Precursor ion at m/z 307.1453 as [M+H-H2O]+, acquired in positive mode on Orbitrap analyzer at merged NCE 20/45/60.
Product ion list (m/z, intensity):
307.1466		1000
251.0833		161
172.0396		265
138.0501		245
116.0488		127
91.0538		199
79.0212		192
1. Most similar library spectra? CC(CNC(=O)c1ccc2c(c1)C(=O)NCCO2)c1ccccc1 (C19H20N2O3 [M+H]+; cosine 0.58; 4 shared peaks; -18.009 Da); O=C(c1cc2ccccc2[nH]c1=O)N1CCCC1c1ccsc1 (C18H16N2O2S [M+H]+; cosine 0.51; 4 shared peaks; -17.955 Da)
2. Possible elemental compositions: C12H26ClN4O2P (+1.2 ppm), C9H18F6N6 (-3.5 ppm), C10H25N6O2PS (-3.5 ppm), C19H20N2O3 (+3.7 ppm), C17H17FN6 (-4.0 ppm); 22 CHNOPSFCl formulas within 5 ppm
3. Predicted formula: C19H20N2O3
4. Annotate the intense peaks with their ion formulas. 251.0833 C15H11N2O2+
5. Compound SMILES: CCCCN1C(=O)C(O)(CC(=O)c2cccnc2)c2ccccc21
